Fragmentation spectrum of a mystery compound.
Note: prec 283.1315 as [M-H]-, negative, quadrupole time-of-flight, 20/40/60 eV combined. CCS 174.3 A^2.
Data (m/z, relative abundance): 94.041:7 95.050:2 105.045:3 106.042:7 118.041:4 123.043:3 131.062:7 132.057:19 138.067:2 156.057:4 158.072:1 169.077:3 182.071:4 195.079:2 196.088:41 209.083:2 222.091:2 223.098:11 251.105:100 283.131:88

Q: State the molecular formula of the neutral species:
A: C14H16N6O
Q: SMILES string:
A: O(C)C1CN(c2nccc(C)c2C#N)CC1c1c[nH]nn1
